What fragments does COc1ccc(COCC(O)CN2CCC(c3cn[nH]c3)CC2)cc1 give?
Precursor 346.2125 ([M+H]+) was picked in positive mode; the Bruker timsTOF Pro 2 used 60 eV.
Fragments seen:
77.040 : 116 C6H5+; 78.047 : 74 C6H6+; 91.055 : 111 C7H7+; 106.042 : 29; 121.065 : 1000 C8H9O+
Collision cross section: 178.3
